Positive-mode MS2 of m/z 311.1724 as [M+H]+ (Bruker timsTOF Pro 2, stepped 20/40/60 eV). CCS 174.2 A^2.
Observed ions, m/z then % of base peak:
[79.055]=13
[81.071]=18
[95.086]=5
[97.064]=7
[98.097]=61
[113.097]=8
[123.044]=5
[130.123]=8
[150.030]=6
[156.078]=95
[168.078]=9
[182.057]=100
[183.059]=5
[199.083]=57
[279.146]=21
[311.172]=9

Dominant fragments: 182.057 C7H8N3O3+, 156.078 C6H10N3O2+, 98.097 C6H12N+. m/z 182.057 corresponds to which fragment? C7H8N3O3+. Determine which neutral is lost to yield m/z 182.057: C7H15NO. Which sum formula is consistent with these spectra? C14H22N4O4. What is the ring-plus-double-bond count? 6. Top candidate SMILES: COCCC1(CNC(=O)Nc2cc(C(=O)OC)n(C)n2)CC1.
